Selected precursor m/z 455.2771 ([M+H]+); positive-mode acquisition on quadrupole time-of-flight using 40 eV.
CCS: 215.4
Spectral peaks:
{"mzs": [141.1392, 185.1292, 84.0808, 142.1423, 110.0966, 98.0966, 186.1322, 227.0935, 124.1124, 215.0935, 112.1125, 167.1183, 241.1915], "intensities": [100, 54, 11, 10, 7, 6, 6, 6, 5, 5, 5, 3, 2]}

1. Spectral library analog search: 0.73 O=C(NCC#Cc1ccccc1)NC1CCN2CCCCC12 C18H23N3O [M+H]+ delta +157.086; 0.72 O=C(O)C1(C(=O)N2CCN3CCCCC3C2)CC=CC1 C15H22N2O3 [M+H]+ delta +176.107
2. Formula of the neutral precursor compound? C24H34N6O3
3. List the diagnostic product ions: 84.0808 = tetrahydropyridinium (piperidine type)
4. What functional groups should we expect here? tertiary amine; carbamate; benzene ring; piperidine; pyrimidine
5. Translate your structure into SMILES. Cc1ccc2c(c1)c(=O)n(C)c1nnc(CN3CCCCC3C(C)NC(=O)OC(C)(C)C)n21
